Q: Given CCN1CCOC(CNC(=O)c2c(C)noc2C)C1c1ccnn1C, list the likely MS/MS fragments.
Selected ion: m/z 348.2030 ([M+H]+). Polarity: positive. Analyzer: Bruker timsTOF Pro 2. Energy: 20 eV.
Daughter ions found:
S (> 30 %):
196.1451 [C10H18N3O+] 208.1452 [C11H18N3O+] 252.1346 [C12H18N3O3+] 277.1304 [C13H17N4O3+] 303.1452 [C15H19N4O3+] 348.2034 [C17H26N5O3+]
M (5–30 %):
72.0811 [C4H10N+] 100.0761 [C5H10NO+] 124.0400 [C6H6NO2+] 125.0713 [C6H9N2O+] 126.0919 [C7H12NO+]
W (≤ 5 %):
83.0603 [C4H7N2+] 135.0922 [C8H11N2+] 151.0867 [C8H11N2O+] 261.1362 [C13H17N4O2+] 266.1505 [C13H20N3O3+]
Ion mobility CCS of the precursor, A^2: 180.3
